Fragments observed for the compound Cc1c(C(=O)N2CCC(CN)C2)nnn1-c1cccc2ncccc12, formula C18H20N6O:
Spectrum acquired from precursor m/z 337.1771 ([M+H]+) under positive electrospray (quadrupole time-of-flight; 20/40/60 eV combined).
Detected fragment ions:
# dominant
337.1782, 211.0878, 209.0722, 183.0928, 181.0770
# intermediate
309.1728, 240.1142, 228.1145, 226.0987, 195.0902, 179.0615, 169.0763, 168.0697, 154.0660, 128.0508, 84.0819
